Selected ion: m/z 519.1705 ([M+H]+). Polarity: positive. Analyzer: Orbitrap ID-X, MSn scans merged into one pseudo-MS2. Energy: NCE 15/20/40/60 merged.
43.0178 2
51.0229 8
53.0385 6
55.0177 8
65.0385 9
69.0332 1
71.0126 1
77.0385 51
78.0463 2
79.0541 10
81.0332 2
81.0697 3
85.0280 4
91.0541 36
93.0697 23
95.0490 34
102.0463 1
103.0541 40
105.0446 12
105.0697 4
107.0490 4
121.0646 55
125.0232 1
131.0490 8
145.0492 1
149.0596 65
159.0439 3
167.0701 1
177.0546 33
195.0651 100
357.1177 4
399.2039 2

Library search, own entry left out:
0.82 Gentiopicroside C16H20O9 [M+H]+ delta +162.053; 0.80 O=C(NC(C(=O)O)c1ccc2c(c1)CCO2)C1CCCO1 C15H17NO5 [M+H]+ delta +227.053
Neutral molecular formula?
C22H30O14
Top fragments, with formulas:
195.0651 C10H11O4+, 177.0546 C10H9O3+, 149.0596 C9H9O2+, 121.0646 C8H9O+, 103.0541 C8H7+, 95.0490 C6H7O+, 91.0541 C7H7+, 77.0385 C6H5+
Number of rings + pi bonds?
8
What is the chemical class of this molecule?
Organooxygen compounds
Structural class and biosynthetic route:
Terpenoids; Monoterpenoids; Secoiridoid monoterpenoids
What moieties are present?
lactone; alcohol; glycoside
Name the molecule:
6'-O-beta-D-Glucosylgentiopicroside
Tentative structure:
C=CC1C2=CCOC(=O)C2=COC1OC1OC(COC2OC(CO)C(O)C(O)C2O)C(O)C(O)C1O
The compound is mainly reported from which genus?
Gentiana
